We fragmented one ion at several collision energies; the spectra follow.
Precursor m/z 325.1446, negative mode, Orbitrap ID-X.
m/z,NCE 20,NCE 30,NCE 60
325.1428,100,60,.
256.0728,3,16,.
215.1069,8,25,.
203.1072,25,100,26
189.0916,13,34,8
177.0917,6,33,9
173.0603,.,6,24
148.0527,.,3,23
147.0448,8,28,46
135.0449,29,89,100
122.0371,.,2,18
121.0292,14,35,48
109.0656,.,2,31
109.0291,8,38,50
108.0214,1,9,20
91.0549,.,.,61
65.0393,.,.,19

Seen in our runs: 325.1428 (C20H21O4-) tops the low-energy scan, 135.0449 (C8H7O2-) tops the high-energy scan.
Q: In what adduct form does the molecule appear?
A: [M-H]-
Q: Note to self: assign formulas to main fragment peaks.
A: 256.0728 C15H12O4-; 215.1069 C14H15O2-; 203.1072 C13H15O2-; 189.0916 C12H13O2-; 177.0917 C11H13O2-; 173.0603 C11H9O2-; 148.0527 C9H8O2-; 147.0448 C9H7O2-
Q: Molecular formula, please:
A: C20H22O4
Q: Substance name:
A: Preglabridin
Q: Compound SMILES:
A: CC(C)=CCc1c(O)ccc2c1OCC(c1ccc(O)cc1O)C2
